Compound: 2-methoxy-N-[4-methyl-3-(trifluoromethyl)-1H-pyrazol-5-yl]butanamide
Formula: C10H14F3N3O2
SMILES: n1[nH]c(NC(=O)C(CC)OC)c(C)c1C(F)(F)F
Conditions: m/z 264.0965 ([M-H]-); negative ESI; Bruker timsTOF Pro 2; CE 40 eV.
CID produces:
| m/z | rel. int. |
|---|---|
| 76.0195 | 8 |
| 96.0254 | 11 |
| 124.0323 | 30 |
| 134.0370 | 2 |
| 144.0382 | 64 |
| 154.0230 | 3 |
| 163.0365 | 7 |
| 164.0443 | 100 |
| 170.0172 | 3 |
| 174.0285 | 4 |
| 190.0236 | 17 |
| 234.0503 | 13 |
| 264.0973 | 2 |
CCS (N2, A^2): 154.3
